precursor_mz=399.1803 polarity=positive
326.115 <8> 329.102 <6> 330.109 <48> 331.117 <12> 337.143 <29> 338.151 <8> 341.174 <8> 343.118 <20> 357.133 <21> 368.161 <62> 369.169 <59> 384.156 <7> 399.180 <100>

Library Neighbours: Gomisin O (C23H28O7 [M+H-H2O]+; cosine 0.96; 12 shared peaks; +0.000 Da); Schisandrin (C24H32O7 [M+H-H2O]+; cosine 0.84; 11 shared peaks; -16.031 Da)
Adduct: [M+H-H2O]+
Formula: C23H28O7
Precursor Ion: C23H27O6+
Fragments: 369.169 C22H25O5+; 368.161 C22H24O5+; 357.133 C20H21O6+; 337.143 C21H21O4+; 330.109 C18H18O6+
Class: Tannins / Hydrolyzable tannins
Groups: alcohol; methoxy; benzene ring
Smiles: COc1cc2c(c(OC)c1OC)-c1c(cc3c(c1OC)OCO3)CC(C)C(C)(O)C2
Name: Schisandrol B
Main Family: Schisandraceae
Instrument: Orbitrap ID-X
Collision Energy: NCE 20%
